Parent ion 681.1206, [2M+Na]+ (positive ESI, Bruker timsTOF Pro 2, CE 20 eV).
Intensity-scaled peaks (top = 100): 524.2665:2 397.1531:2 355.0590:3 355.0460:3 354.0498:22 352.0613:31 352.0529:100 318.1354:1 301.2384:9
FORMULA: C13H13F2N3O3S
RDBE: 8
